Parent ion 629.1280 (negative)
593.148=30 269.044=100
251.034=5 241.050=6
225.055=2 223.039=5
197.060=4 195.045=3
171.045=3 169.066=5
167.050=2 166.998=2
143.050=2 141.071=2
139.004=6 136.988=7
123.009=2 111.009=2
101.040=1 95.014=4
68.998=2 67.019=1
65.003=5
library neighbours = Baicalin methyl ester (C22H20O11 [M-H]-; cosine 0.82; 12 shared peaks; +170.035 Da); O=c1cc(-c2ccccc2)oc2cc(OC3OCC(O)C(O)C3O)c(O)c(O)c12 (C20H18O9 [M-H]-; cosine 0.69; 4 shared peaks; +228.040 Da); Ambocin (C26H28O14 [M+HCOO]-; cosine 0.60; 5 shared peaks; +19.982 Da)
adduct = [M+Cl]-
neutral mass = 594.1585
candidate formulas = C23H35ClN4O8S2 (+0.2 ppm), C27H30O15 (+0.2 ppm), C20H30N6O13S (-0.9 ppm), C31H37Cl2FO2S2 (-1.7 ppm), C18H26ClF6N10O2P (+2.6 ppm); 446 CHNOPSFCl formulas within 5 ppm
formula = C27H30O15
class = Phenylpropanoids and polyketides > Flavonoids > Flavonoid glycosides
groups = phenol; alcohol; glycoside; benzene ring
name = Oroxin B
smiles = O=c1cc(-c2ccccc2)oc2cc(OC3OC(COC4OC(CO)C(O)C(O)C4O)C(O)C(O)C3O)c(O)c(O)c12
instrument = Orbitrap ID-X, MSn scans merged into one pseudo-MS2
collision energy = stepped or merged NCE 15/20/40/60
